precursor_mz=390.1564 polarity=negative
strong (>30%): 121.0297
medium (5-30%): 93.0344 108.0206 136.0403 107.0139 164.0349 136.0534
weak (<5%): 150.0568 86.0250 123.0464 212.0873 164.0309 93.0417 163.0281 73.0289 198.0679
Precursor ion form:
[M+HCOO]-
Possible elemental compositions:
C19H23NO5 (+1.7 ppm), C9H21F2N7O5 (+2.8 ppm), C13H24N5O4P (+4.7 ppm), C14H29F2NO2S2 (-7.5 ppm), C19H24ClN3O (-7.5 ppm); 48 CHNOPSFCl formulas within 10 ppm
Write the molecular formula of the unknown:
C19H23NO5
So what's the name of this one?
N-{[4-(benzyloxy)-3-methoxyphenyl]methyl}-2,3-dihydroxy-2-methylpropanamide
Compound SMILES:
c1ccccc1COc1ccc(CNC(=O)C(C)(O)CO)cc1OC
Instrument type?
Bruker timsTOF Pro 2
Energy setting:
60 eV
CCS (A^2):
195.5
